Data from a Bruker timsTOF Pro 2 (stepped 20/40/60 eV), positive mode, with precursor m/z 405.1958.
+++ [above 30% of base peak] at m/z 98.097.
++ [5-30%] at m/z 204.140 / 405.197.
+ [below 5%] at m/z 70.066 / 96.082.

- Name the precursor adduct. [M+H]+
- What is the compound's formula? C20H28N4O3S
- Which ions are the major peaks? 204.140 C13H18NO+; 98.097 C6H12N+
- Output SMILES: CN1CCC(Oc2ccc(CNS(=O)(=O)c3cn4c(n3)CCCC4)cc2)CC1
